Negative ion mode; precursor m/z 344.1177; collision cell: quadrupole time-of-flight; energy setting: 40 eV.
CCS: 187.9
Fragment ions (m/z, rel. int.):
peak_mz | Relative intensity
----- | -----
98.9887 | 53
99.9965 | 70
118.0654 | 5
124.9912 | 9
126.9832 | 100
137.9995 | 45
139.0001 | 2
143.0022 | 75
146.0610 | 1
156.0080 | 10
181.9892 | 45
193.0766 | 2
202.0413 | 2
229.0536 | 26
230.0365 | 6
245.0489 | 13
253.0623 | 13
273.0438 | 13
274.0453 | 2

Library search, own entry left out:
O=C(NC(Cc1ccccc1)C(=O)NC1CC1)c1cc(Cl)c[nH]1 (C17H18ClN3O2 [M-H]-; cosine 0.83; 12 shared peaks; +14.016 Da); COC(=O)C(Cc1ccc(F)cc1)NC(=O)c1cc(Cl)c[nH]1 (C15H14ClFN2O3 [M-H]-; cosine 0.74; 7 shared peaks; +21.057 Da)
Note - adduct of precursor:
[M-H]-
Based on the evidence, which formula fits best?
C18H20ClN3O2
Major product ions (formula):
181.9892 C7H3ClN2O2-, 143.0022 C5H4ClN2O-, 126.9832 C5H2ClNO-, 99.9965 C4H3ClN-, 98.9887 C4H2ClN-
Can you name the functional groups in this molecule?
amide; benzene ring; pyrrolidine; aryl chloride
Translate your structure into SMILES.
O=C(NC(Cc1ccccc1)C(=O)N1CCCC1)c1cc(Cl)c[nH]1
Compound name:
4-chloro-N-[1-oxo-3-phenyl-1-(pyrrolidin-1-yl)propan-2-yl]-1H-pyrrole-2-carboxamide
